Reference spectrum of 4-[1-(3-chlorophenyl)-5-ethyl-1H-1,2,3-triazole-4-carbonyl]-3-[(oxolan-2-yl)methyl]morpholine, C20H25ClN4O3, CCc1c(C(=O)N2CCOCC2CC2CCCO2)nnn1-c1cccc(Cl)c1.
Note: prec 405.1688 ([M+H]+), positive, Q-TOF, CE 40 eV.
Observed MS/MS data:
strong (>30%): 166.0425 178.0426 206.0376 208.0529
medium (5-30%): 86.0600 234.0480
